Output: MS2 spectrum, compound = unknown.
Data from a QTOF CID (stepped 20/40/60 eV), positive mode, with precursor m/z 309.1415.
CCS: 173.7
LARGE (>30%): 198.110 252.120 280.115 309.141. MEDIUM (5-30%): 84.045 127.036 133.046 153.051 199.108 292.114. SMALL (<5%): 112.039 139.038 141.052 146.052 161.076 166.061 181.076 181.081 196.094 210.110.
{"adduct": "[M+H]+", "fragments": "292.114 C16H16F2NO2+; 280.115 C15H16F2NO2+; 252.120 C14H16F2NO+; 198.110 C11H14F2N+; 153.051 C9H7F2+; 141.052 C8H7F2+; 127.036 C7H5F2+; 84.045 C4H6NO+", "neutral_losses": "H3N (ammonia) to 292.114", "formula": "C16H18F2N2O2", "groups": "amide; lactam; benzene ring; piperidine; aryl fluoride", "smiles": "O=C1CC(C(=O)N2CCC(c3cccc(F)c3F)CC2)CN1"}
